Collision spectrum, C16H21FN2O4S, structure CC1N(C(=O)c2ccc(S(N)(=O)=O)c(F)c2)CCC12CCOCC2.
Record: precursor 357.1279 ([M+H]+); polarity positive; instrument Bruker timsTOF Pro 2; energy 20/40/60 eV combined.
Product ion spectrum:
357.128 100, 219.024 2, 201.997 49, 156.976 3, 152.051 3, 139.019 11, 138.035 5, 121.102 4, 111.024 4, 109.102 2, 95.086 6, 93.070 7, 93.014 4, 91.055 3, 79.055 3, 77.039 4
